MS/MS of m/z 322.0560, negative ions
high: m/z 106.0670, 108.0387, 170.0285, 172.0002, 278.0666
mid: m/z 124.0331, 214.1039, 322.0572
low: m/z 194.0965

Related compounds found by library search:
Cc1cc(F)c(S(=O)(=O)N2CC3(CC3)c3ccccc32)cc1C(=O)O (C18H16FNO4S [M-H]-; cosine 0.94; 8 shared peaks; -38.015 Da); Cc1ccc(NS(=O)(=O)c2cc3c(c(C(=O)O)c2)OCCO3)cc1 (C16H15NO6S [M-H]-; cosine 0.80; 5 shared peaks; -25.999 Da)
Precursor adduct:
[M-H]-
State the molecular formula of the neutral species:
C15H14FNO4S
What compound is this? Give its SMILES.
Cc1cc(F)c(S(=O)(=O)N(C)c2ccccc2)cc1C(=O)O
So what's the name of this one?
4-fluoro-2-methyl-5-[methyl(phenyl)sulfamoyl]benzoic acid
Which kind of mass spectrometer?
Bruker timsTOF Pro 2
Energy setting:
20/40/60 eV combined
Collision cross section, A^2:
170.4
